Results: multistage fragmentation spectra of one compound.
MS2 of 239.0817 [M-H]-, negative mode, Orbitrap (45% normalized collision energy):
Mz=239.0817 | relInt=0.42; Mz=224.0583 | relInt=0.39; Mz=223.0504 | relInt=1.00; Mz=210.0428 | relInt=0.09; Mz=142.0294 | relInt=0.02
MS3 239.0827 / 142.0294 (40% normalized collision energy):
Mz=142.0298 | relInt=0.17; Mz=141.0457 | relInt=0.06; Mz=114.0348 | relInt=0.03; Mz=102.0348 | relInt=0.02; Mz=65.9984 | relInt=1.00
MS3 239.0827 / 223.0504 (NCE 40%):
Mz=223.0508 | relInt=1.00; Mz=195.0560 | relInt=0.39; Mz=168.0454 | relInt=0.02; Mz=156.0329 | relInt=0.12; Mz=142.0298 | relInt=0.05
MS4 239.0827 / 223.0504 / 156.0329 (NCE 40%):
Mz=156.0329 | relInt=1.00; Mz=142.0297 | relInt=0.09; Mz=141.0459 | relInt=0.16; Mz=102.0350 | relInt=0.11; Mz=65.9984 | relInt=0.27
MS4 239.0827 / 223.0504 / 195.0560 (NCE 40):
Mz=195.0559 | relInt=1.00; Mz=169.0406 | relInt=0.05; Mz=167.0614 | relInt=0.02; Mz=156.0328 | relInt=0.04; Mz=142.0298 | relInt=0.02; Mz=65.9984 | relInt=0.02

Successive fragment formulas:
C14H11N2O2-, minus CH4 gives C13H7N2O2-, minus CO gives C12H7N2O-
Formula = C14H12N2O2
Smiles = CC(C)c1nc2c([nH]1)C(=O)C(=O)c1ccccc1-2
